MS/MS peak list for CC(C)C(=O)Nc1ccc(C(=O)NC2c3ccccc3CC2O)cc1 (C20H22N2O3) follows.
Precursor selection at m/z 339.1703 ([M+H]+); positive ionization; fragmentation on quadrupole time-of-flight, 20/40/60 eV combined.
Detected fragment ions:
- STRONG: 120.045 [C7H6NO+]; 133.066 [C9H9O+]; 190.087 [C11H12NO2+]; 207.114 [C11H15N2O2+]
- MEDIUM: 92.051 [C6H6N+]; 94.066 [C6H8N+]; 105.071 [C8H9+]; 164.108 [C10H14NO+]
- WEAK: 77.040 [C6H5+]; 79.056 [C6H7+]; 91.055 [C7H7+]; 103.055 [C8H7+]; 115.055 [C9H7+]; 121.029; 137.072 [C7H9N2O+]; 322.145 [C20H20NO3+]
Ion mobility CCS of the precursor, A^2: 190.9
